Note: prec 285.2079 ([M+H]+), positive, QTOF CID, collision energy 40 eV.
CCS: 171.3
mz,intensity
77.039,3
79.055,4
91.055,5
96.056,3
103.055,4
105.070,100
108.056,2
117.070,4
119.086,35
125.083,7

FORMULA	C17H24N4
SMILES	Cc1ccccc1C(NCc1nccc(N)n1)C(C)(C)C
